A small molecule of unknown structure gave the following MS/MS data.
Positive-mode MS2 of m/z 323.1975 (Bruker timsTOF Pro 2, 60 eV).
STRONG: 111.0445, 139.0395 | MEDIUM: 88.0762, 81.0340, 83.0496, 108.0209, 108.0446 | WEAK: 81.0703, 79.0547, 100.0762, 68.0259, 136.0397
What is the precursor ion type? [M+H]+. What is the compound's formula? C17H26N2O4. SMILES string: COCc1ccc(C(=O)N2CCC(C)(N3CCOCC3)CC2)o1.
